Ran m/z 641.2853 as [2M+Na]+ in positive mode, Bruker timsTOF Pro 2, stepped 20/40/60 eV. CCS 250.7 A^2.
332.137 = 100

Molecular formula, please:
C18H19N3O2
Exercise: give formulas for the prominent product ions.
332.137 C18H19N3NaO2+
